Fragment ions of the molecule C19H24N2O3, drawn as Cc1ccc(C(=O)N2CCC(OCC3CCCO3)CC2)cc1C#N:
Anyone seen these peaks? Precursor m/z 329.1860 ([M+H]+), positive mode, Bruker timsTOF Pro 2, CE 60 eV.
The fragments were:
strong (>30%): 89.0391 [C7H5+] 116.0502 [C8H6N+] 144.0450 [C9H6NO+]
CCS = 181.0
